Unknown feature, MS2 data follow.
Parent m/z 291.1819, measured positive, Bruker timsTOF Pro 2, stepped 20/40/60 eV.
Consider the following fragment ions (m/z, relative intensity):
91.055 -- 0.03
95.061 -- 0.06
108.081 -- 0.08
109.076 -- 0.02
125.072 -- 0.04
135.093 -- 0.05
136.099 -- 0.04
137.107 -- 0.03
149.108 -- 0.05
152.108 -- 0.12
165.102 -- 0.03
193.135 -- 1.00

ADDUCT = [M+H]+
FORMULA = C15H22N4O2
SMILES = CC(NCc1ccon1)c1cc(C2CCOCC2)nn1C
